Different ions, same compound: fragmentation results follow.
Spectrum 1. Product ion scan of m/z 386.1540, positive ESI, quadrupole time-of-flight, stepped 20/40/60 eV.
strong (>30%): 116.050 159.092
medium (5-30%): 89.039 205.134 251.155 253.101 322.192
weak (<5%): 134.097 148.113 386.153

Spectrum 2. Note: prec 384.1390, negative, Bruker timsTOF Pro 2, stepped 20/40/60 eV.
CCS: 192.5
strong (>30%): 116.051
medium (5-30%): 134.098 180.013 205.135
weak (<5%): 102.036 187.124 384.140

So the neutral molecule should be 385.1467 from 386.1540 as [M+H]+; 385.1463 from 384.1390 as [M-H]-.
Formula: C20H23N3O3S
Fragments: from the [M+H]+ precursor, 205.134 C12H17N2O+, 159.092 C10H11N2+, 134.097 C9H12N+, 116.050 C8H6N+, 89.039 C7H5+
Smiles: Cc1cc(C)c(NC(=O)CN(C)S(=O)(=O)Cc2ccc(C#N)cc2)c(C)c1
